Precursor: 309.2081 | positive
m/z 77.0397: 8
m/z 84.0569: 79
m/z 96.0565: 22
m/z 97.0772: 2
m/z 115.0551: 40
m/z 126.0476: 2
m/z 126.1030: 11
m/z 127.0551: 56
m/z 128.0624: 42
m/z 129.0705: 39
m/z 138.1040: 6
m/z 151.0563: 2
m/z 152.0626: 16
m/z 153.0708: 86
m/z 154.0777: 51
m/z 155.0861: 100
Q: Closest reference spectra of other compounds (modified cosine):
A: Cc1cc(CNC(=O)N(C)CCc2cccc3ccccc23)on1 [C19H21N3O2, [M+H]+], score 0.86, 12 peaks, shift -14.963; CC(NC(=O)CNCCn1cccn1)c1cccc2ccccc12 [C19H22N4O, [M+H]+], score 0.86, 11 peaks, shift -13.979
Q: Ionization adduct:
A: [M+H]+
Q: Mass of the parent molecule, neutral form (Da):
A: 308.2001
Q: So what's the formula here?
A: C19H24N4
Q: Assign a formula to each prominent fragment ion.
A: 155.0861 C12H11+, 153.0708 C12H9+, 84.0569 C3H6N3+
Q: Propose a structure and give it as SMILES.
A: CCCn1c(C)nnc1CNC(C)c1ccc2ccccc2c1
Q: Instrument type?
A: Bruker timsTOF Pro 2
Q: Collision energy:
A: 60 eV
Q: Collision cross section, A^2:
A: 169.6
